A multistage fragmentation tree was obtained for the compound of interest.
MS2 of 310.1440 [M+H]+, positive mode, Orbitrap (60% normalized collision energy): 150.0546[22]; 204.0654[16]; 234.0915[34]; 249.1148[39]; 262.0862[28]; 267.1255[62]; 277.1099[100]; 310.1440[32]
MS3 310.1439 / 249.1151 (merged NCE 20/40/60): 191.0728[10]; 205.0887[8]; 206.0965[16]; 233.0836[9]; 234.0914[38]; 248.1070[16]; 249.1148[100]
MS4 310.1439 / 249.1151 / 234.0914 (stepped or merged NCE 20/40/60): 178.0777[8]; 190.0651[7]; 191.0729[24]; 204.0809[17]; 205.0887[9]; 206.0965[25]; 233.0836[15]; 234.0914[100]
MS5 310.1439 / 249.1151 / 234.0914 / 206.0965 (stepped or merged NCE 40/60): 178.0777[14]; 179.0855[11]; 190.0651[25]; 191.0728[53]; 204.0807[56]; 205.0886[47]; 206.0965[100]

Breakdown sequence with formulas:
C19H20NO3+, minus C2H5O2 gives C17H15NO+, minus CH3 gives C16H12NO+, minus CO gives C15H12N+
Q: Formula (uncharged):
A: C19H19NO3
Q: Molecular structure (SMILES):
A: COc1ccc2c(=O)c(-c3c(C)cc(C)cc3C)c(O)[nH]c2c1
